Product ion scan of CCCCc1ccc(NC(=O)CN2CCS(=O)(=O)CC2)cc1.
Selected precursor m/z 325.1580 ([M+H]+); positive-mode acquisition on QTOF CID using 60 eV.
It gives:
abundant, over 30%	148.0431 [C5H10NO2S+]
less abundant, 5 to 30%	82.0650 [C5H8N+]	83.0722 [C5H9N+]	120.0120 [C3H6NO2S+]	104.0167 [C3H6NOS+]	150.0378
Collision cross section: 188.4
